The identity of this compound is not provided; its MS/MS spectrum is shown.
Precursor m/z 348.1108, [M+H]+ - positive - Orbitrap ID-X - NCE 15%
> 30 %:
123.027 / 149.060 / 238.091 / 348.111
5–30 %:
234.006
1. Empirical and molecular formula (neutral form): C17H18ClN3O3
2. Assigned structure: Cc1ccccc1OCC(=O)N1CCC(Oc2ncc(Cl)cn2)C1
